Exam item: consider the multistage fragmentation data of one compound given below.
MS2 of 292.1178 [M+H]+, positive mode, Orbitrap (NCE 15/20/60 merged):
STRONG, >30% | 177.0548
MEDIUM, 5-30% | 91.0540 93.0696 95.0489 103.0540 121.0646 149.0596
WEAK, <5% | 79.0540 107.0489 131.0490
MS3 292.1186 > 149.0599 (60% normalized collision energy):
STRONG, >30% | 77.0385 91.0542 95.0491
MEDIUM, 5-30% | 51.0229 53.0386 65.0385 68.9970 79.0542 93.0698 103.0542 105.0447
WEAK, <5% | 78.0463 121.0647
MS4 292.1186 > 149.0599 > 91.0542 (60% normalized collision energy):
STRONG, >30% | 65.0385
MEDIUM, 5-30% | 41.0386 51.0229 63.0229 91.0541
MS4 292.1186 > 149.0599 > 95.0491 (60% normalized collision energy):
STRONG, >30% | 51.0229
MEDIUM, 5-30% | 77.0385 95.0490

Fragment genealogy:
C15H18NO5+ -(C6H9NO3)-> C9H9O2+ -(C2H2O2)-> C7H7+
C15H18NO5+ -(C6H9NO3)-> C9H9O2+ -(C3H2O)-> C6H7O+
Q: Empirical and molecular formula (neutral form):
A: C15H17NO5
Q: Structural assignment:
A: c1cc2c(cc1C(NC(=O)C1CCCO1)C(=O)O)CCO2
Q: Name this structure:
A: 2-(2,3-dihydro-1-benzofuran-5-yl)-2-{[(2S)-oxolan-2-yl]formamido}acetic acid
